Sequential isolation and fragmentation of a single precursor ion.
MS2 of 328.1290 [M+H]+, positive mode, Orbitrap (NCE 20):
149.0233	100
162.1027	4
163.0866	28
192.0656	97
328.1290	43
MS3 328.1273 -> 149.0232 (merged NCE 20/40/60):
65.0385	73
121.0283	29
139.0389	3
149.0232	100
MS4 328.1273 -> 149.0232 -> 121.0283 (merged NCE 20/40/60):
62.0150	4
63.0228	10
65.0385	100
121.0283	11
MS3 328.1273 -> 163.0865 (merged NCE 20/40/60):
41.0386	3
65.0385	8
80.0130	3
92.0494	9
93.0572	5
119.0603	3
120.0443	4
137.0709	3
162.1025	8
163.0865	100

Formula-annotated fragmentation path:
C17H18N3O4+ -(C9H13N3O)-> C8H5O3+ -(CO)-> C7H5O2+
C17H18N3O4+ -(C8H7NO3)-> C9H11N2O+
Question: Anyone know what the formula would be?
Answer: C17H17N3O4
Question: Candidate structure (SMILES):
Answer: O=C(NCCn1nc(C2CC2)ccc1=O)c1ccc2c(c1)OCO2
